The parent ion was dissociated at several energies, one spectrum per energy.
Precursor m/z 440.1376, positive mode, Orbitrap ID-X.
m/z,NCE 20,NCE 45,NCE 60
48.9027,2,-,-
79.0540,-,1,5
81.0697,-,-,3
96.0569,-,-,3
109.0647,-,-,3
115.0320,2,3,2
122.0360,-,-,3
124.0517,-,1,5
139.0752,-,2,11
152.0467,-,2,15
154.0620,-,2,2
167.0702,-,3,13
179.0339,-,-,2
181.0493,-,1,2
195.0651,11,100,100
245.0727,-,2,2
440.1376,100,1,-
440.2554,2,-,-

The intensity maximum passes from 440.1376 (C21H22N5O4S+) at low energy to 195.0651 (C10H11O4+) at high energy.
adduct: [M+H]+
fragments: 195.0651 C10H11O4+, 167.0702 C9H11O3+, 152.0467 C8H8O3+, 139.0752 C8H11O2+
formula: C21H21N5O4S
smiles: CCc1nnc2sc(-c3ccc(NC(=O)c4cc(OC)c(OC)c(OC)c4)cc3)nn12
